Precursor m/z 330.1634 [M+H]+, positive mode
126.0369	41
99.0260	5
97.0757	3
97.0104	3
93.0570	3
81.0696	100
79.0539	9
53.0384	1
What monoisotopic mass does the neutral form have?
329.1562
Write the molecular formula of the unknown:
C18H23N3OS
Peak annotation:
126.0369 C6H8NS+, 99.0260 C5H7S+, 81.0696 C6H9+, 79.0539 C6H7+
Which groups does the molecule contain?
amide, thiophene, pyrazole
SMILES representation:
Cc1cc(C)n(C(CNC(=O)C2CC=CCC2)c2cccs2)n1
Instrument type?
Orbitrap ID-X
CE:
NCE 60%
